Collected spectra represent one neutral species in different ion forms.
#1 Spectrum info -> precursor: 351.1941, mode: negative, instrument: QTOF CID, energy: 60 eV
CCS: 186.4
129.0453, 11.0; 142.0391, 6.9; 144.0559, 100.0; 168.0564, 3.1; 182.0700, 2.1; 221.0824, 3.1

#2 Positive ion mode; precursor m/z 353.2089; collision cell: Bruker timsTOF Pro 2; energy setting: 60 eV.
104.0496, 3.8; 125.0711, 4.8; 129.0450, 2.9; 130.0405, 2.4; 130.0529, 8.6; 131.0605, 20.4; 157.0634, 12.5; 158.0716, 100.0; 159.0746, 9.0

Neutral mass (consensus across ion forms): 352.2014 from 351.1941 as [M-H]-, 352.2016 from 353.2089 as [M+H]+
Q: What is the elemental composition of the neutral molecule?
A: C19H24N6O
Q: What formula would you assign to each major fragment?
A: from the [M+H]+ precursor, 158.0716 C9H8N3+, 131.0605 C8H7N2+, 130.0529 C8H6N2+, 125.0711 C6H9N2O+, 104.0496 C7H6N+
Q: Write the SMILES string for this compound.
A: CCN1CCOC(CNc2ccnc3ccncc23)C1c1ccnn1C
